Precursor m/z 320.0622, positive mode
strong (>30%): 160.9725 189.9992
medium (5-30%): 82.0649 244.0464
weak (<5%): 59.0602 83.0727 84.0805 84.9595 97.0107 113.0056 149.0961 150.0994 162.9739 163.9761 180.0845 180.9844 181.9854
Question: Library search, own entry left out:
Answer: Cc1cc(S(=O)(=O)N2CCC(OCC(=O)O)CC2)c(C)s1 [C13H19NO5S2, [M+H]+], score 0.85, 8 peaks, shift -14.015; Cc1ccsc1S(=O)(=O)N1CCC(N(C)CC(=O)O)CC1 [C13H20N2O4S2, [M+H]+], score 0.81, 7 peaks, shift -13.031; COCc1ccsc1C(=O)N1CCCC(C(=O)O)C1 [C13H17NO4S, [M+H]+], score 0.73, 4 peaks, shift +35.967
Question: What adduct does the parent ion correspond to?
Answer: [M+H]+
Question: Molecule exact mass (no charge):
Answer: 319.0548
Question: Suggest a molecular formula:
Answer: C12H17NO5S2
Question: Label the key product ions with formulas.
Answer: 244.0464 C10H14NO2S2+, 189.9992 C6H8NO2S2+, 160.9725 C5H5O2S2+, 84.0805 C5H10N+, 82.0649 C5H8N+
Question: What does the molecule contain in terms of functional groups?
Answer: carboxylic acid; sulfonamide; piperidine; thiophene
Question: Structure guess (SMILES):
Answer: Cc1ccsc1S(=O)(=O)N1CCC(OCC(=O)O)CC1
Question: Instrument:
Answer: Orbitrap ID-X
Question: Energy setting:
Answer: NCE 30
